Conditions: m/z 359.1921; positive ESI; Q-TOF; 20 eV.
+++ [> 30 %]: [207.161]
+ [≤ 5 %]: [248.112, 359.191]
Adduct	[M+H]+
Neutral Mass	358.1841
Formula	C14H21F3N8
Smiles	CC(C)c1nc(C2CCCCN2Cc2nnnn2CC(F)(F)F)n[nH]1
